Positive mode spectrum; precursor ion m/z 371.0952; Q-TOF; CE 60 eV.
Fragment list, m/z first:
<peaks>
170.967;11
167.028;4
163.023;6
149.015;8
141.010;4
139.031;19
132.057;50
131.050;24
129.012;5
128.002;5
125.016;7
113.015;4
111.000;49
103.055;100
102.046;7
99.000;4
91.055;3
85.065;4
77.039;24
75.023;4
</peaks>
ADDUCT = [M+H]+
PRECURSOR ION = C15H20ClN4O3S+
FRAGMENTS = 131.050 C9H7O+, 111.000 C6H4Cl+, 103.055 C8H7+
FORMULA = C15H19ClN4O3S
RDBE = 8
GROUPS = alcohol, thioether, benzene ring, aryl chloride
SMILES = OC(COc1ccc(Cl)cc1)CSc1nnnn1CC1CCCO1
